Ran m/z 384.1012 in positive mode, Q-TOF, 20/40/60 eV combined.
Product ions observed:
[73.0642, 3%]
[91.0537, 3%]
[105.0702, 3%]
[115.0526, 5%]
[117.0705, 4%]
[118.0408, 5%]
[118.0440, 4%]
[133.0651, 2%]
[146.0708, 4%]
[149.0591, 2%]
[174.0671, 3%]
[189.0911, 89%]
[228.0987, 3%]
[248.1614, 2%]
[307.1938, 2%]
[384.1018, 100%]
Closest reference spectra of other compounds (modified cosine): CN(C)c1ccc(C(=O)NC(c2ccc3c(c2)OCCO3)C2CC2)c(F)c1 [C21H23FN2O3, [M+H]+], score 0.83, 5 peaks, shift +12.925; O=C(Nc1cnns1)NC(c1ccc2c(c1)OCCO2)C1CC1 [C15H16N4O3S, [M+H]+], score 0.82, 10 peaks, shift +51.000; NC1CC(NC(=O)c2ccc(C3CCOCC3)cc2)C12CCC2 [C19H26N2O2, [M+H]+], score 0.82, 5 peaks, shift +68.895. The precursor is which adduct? [M+Na]+. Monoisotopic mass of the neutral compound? 361.1126. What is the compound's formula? C19H17F2NO4. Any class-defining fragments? 91.0537 = benzyl/tropylium. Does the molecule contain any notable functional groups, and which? amide, phenol, benzene ring, aryl fluoride. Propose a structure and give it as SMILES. O=C(NC(c1ccc2c(c1)OCCO2)C1CC1)c1c(O)cc(F)cc1F.
